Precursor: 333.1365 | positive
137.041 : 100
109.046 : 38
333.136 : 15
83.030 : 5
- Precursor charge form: [M+H]+
- State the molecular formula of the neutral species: C16H17FN4O3
- Moieties: amide; benzene ring; pyrrolidine; aryl fluoride
- Predicted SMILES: Cc1cc(F)ccc1C(=O)N1CC2COCC2(c2nnc(N)o2)C1
- Which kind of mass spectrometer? Bruker timsTOF Pro 2
- Which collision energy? stepped 20/40/60 eV
- CCS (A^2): 173.8
